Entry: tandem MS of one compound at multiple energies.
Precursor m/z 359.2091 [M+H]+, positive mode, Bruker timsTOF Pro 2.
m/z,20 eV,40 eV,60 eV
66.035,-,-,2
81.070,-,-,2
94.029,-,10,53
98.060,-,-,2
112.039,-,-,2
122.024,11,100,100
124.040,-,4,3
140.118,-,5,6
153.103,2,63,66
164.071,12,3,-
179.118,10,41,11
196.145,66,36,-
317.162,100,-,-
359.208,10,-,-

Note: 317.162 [C16H21N4O3+] is the top peak at low CE, replaced by 122.024 [C6H4NO2+] once the energy is high.
Annotated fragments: 317.162 C16H21N4O3+, 196.145 C10H18N3O+, 179.118 C10H15N2O+, 164.071 C9H10NO2+, 153.103 C8H13N2O+, 122.024 C6H4NO2+, 94.029 C5H4NO+. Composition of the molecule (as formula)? C19H26N4O3. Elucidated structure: CCc1nnc(C2CCCN(C(=O)c3cccnc3OC(C)C)C2C)o1. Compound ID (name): 3-[(2S,3S)-3-(5-ethyl-1,3,4-oxadiazol-2-yl)-2-methylpiperidine-1-carbonyl]-2-(propan-2-yloxy)pyridine.
